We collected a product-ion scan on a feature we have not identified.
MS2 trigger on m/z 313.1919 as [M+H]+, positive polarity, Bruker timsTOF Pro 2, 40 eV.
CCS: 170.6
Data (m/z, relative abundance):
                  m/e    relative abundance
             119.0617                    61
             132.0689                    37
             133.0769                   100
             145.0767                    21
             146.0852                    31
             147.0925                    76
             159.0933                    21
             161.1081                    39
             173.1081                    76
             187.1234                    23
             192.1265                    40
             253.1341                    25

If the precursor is [M+H]+, then M = 313.1919 - 1.0073 = 312.1846 Da.
Got 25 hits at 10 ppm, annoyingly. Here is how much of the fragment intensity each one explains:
C12H24N8S +0.5 ppm, 95%
C16H25FN2O3 -1.0 ppm, 74%
C19H24N2O2 +2.7 ppm, 100%
C12H21FN8O +7.6 ppm, 100%
C14H22F2N6 -8.9 ppm, 95%
Fragment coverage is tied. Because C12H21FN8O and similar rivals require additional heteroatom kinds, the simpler C19H24N2O2 is chosen (+2.7 ppm; RDBE 9).
Major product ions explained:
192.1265 C11H16N2O+, loss of C8H9O
173.1081 C11H13N2+, loss of C8H12O2
147.0925 C9H11N2+, loss of C10H14O2
133.0769 C8H9N2+, loss of C11H16O2
119.0617 C7H7N2+, loss of C12H18O2
Explained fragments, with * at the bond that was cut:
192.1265 *Nc1ccccc1N1CCC(O)CC1
173.1081 *Nc1ccccc1N1CCC(*)CC1
This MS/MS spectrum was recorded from c1ccccc1OCCNc1ccccc1N1CCC(O)CC1, which has the formula C19H24N2O2.
